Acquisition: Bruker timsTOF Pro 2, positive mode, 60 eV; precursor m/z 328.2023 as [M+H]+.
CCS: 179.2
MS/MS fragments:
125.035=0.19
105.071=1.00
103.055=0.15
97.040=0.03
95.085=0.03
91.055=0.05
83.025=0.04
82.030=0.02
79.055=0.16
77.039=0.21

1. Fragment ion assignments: 125.035 C5H5N2O2+; 105.071 C8H9+; 103.055 C8H7+; 79.055 C6H7+; 77.039 C6H5+
2. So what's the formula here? C19H25N3O2
3. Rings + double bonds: 9
4. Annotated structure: Cc1nnc(CC(=O)NCC2(c3ccccc3C)CCCCC2)o1
